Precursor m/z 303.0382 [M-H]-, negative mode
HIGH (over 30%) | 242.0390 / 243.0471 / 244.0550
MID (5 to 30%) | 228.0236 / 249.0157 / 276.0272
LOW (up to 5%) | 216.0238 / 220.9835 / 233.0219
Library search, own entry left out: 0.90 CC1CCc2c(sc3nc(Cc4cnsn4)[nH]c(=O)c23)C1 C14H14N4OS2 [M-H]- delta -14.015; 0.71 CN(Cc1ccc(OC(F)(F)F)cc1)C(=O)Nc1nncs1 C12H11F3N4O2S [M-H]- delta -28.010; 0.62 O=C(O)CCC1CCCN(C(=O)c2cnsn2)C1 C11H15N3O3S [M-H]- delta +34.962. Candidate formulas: C13H12N4OS2 (+0.7 ppm), C10H10F6N2S (-4.6 ppm), C12H8F4N2O3 (-5.4 ppm), C11H12O10 (+8.0 ppm); 74 CHNOPSFCl formulas within 10 ppm. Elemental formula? C13H12N4OS2. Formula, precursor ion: C13H11N4OS2-. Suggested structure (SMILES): O=c1[nH]c(Cc2cnsn2)nc2sc3c(c12)CCCC3. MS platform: Bruker timsTOF Pro 2. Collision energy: 40 eV. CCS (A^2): 250.7.
